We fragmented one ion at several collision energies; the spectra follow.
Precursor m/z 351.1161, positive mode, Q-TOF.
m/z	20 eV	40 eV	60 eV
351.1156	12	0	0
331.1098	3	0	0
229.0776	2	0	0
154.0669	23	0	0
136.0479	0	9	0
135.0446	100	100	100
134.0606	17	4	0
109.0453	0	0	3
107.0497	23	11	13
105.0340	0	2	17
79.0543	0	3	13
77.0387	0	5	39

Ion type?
[M+H]+
Write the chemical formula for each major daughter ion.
135.0446 C8H7O2+; 107.0497 C7H7O+; 105.0340 C7H5O+; 79.0543 C6H7+; 77.0387 C6H5+
Provide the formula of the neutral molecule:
C17H16F2N2O4
Structure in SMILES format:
c1cc2c(cc1CNC(=O)NCc1ccccc1OC(F)F)OCO2
